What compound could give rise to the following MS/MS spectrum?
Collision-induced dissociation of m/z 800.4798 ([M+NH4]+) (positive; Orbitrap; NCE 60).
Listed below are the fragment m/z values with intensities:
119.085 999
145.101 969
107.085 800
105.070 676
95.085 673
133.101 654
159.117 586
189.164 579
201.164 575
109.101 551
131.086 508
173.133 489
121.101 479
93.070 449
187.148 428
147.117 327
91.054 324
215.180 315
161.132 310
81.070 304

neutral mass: 782.4453
precursor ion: C41H70NO14+
fragments: 145.101 C11H13+, 119.085 C9H11+, 107.085 C8H11+
formula: C41H66O14
rdbe: 9
class: Terpene glycosides
np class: Terpenoids > Triterpenoids > Oleanane triterpenoids
groups: ester; alcohol; glycoside
smiles: C1(O)COC(OC2C(O)CC3(C)C(CCC4(C)C3CC=C3C5CC(C)(C)CCC5(C(=O)OC5OC(CO)C(O)C(O)C5O)CCC34C)C2(C)CO)C(O)C1O
name: 3-Ara-28-Glc-Bayogenin
